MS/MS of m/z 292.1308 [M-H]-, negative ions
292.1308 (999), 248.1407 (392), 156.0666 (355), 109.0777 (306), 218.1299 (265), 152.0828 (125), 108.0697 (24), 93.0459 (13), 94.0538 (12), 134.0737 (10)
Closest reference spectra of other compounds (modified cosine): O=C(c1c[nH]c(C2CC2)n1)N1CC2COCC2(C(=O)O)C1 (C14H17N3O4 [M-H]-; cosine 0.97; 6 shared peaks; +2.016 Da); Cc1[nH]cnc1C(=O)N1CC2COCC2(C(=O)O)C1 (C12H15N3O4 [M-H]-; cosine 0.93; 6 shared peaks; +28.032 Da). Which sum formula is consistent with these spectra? C14H19N3O4. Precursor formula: C14H18N3O4-. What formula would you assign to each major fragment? 248.1407 C13H18N3O2-; 218.1299 C12H16N3O-; 156.0666 C7H10NO3-; 152.0828 C7H10N3O-; 109.0777 C6H9N2-. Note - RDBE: 7. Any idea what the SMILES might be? CC(C)c1nc(C(=O)N2CC3COCC3(C(=O)O)C2)c[nH]1. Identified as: rac-(3aR,6aR)-5-[2-(propan-2-yl)-1H-imidazole-4-carbonyl]-hexahydro-1H-furo[3,4-c]pyrrole-3a-carboxylic acid. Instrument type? Bruker timsTOF Pro 2. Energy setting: stepped 20/40/60 eV. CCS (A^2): 168.3.
